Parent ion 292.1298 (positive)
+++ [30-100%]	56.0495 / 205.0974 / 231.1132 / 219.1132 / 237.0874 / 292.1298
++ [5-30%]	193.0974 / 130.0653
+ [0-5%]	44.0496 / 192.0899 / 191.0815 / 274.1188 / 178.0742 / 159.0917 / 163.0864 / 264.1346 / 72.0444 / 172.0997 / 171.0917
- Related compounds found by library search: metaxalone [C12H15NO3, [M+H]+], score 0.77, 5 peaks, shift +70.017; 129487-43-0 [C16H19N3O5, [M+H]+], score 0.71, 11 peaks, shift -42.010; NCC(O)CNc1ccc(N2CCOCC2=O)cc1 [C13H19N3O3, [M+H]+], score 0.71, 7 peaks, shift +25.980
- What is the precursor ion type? [M+H]+
- Possible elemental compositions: C14H17N3O4 (+2.1 ppm), C11H21ClF3NO2 (+4.2 ppm), C12H22FN3S2 (-4.8 ppm), C10H21F3NO3P (+4.8 ppm); 13 CHNOPSFCl formulas within 5 ppm
- What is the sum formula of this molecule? C14H17N3O4
- Formula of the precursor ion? C14H18N3O4+
- how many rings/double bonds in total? 8
- Structure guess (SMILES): NCC1CN(c2ccc(N3CCOCC3=O)cc2)C(=O)O1
- Which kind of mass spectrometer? Orbitrap ID-X
- Which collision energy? 30% (normalized)
